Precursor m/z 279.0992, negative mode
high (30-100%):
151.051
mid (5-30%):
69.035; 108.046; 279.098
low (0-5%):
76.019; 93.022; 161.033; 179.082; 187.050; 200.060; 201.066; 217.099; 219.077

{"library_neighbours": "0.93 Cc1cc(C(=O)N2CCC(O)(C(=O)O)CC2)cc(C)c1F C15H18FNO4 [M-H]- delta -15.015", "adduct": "[M-H]-", "formula": "C13H16N2O5", "smiles": "COc1ccc(C(=O)N2CCC(O)(C(=O)O)CC2)cn1", "instrument": "Bruker timsTOF Pro 2", "collision_energy": "40 eV", "ccs": "169.6"}
